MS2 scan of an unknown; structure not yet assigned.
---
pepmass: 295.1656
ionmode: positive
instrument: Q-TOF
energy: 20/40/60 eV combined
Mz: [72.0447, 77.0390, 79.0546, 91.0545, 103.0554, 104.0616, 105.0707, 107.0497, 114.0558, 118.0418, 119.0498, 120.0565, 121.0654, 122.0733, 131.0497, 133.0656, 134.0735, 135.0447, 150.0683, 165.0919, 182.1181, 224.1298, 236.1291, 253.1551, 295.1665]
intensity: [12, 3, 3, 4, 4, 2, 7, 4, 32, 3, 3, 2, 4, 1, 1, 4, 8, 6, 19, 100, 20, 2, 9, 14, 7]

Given [M+H]+, one obtains M = 295.1656 - 1.0073 = 294.1583 Da.
Q: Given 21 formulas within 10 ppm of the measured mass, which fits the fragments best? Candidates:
C8H22N8O2S -1.1 ppm, 79%
C15H22N2O4 +1.2 ppm, 98%
C9H23N6O3P +4.8 ppm, 83%
C8H19FN8O3 +6.5 ppm, 87%
The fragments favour C15H22N2O4 (+1.2 ppm; RDBE 6).
Explaining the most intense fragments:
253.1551 C13H21N2O3+, loss of ketene (C2H2O)
236.1291 C13H18NO3+, loss of C2H5NO
182.1181 C10H16NO2+, loss of C5H7NO2
165.0919 C10H13O2+, loss of C5H10N2O2
150.0683 C9H10O2+, loss of C6H13N2O2
114.0558 C5H8NO2+, loss of C10H15NO2
72.0447 C3H6NO+, loss of C12H17NO3
Confirmed: C(CC(=O)NCCc1ccc(OC)c(OC)c1)NC(C)=O (C15H22N2O4).
